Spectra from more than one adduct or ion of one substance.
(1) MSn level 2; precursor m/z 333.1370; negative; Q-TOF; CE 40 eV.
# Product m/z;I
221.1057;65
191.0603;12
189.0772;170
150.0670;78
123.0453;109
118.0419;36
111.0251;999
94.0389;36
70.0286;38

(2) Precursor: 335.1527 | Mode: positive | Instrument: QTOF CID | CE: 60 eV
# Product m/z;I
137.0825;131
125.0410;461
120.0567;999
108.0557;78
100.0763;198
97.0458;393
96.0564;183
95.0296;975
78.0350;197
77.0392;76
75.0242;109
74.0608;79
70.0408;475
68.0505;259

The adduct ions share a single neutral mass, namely 334.1443 from 333.1370 as [M-H]-; 334.1454 from 335.1527 as [M+H]+.
Molecular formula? C16H19FN4O3. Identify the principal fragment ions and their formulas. from the [M+H]+ precursor, 125.0410 C7H6FO+, 97.0458 C6H6F+, 95.0296 C6H4F+, 70.0408 C2H4N3+, 68.0505 C4H6N+. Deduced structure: COC1CC(c2ncn[nH]2)N(C(=O)CCOc2ccc(F)cc2)C1.
